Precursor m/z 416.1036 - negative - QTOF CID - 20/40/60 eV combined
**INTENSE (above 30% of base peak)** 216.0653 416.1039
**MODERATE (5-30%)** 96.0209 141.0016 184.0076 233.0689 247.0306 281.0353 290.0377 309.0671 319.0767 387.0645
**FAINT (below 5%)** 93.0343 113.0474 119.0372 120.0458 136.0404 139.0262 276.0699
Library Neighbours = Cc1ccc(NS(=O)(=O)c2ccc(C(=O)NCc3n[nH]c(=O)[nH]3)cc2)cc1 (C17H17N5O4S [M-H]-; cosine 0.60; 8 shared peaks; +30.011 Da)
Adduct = [M-H]-
Formula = C18H19N5O5S
Smiles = S(=O)(=O)(Nc1ccc(OCC)cc1)c1ccc(C(=O)NCc2n[nH]c(=O)[nH]2)cc1
Name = 4-[(4-ethoxyphenyl)sulfamoyl]-N-[(5-oxo-4,5-dihydro-1H-1,2,4-triazol-3-yl)methyl]benzamide
